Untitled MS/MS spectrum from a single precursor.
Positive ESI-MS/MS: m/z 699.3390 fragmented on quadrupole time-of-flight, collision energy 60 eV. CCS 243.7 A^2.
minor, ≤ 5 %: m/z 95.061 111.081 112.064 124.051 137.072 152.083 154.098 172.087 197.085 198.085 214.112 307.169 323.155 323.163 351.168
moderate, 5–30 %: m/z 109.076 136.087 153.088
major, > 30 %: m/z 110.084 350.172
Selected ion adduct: [2M+H]+
What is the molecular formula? C18H19N7O
Annotated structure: Cn1cncc1CCC(=O)Nc1n[nH]c2c1c(-c1ccccc1)nn2C
Identity: 3-(1-methyl-1H-imidazol-5-yl)-N-{6-methyl-4-phenyl-1H,6H-[1,2]diazolo[3,4-c]pyrazol-3-yl}propanamide
